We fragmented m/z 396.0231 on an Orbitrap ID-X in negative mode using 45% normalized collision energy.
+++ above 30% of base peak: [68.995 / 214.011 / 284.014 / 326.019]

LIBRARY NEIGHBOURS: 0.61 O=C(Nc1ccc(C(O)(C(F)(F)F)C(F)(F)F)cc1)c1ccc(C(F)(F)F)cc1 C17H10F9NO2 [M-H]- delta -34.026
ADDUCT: [M-H]-
CANDIDATE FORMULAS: C16H10ClF6NO2 (-0.1 ppm), C9H12F5N5O3S2 (+0.5 ppm), C10H21Cl2N3O5S2 (+1.0 ppm), C9H21ClN3O6PS2 (+1.5 ppm); 103 CHNOPSFCl formulas within 5 ppm
FORMULA: C16H10ClF6NO2
SMILES: O=C(Nc1ccc(C(O)(C(F)(F)F)C(F)(F)F)cc1)c1ccccc1Cl
